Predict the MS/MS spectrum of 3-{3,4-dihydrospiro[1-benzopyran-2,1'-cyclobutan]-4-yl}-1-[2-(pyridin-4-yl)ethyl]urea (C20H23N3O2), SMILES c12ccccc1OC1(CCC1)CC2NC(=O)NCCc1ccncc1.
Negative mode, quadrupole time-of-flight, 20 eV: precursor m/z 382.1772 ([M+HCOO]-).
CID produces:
# S (>30%)
188.108 [C12H14NO-]; 231.113 [C13H15N2O2-]
# M (5-30%)
92.052 [C6H6N-]; 336.172 [C20H22N3O2-]
Ion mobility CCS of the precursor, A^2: 197.4
